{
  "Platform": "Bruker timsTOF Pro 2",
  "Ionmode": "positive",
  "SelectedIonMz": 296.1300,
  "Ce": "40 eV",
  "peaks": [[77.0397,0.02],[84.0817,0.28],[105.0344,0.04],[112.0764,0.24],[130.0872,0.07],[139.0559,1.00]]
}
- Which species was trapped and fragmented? [M+H]+
- Provide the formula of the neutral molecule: C15H18FNO4
- Structure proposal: COc1ccc(CC(=O)N2CCCC(C(=O)O)C2)cc1F
